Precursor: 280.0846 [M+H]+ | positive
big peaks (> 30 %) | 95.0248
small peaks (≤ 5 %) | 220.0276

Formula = C13H14ClN3O2
Precursor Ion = C13H15ClN3O2+
Fragments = 95.0248 C4H3N2O+
Groups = amide, phenol, benzene ring, pyrazole, aryl chloride
Smiles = CC(C)n1nccc1C(=O)Nc1ccc(O)c(Cl)c1
Name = N-(3-chloro-4-hydroxyphenyl)-1-(propan-2-yl)-1H-pyrazole-5-carboxamide
Instrument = Bruker timsTOF Pro 2
Collision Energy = 40 eV
Ccs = 168.2
